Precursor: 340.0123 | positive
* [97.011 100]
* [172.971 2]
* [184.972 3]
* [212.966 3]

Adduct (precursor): [M+H]+. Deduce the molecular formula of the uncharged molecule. C13H14BrN3OS. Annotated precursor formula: C13H15BrN3OS+. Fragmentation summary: 212.966 C7H6BrN2O+; 97.011 C5H5S+. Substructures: amide, tertiary amine, pyridine, thiophene, aryl bromide. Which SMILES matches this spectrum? CN(CC(=O)Nc1ccc(Br)cn1)Cc1cccs1. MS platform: Bruker timsTOF Pro 2. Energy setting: 40 eV. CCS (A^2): 169.9.
